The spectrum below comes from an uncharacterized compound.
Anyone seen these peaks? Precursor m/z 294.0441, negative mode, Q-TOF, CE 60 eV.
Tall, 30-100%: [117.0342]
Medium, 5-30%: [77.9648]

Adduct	[M-H]-
Formula	C13H13NO5S
Rdbe	8
Smiles	O=C(O)C(NS(=O)(=O)c1cc2ccccc2o1)C1CC1
